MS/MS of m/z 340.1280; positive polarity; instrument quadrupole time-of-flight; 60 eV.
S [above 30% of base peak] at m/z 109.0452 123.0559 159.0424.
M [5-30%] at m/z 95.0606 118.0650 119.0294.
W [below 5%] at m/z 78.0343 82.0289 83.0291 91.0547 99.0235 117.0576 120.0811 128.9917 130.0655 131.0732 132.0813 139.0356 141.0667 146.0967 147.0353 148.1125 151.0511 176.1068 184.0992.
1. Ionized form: [M+H]+
2. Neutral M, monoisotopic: 339.1195
3. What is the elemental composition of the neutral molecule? C16H16F3N3O2
4. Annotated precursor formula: C16H17F3N3O2+
5. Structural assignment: Cc1nc(C(=O)N(C)Cc2ccc(C(F)(F)F)cc2)c(=O)[nH]c1C
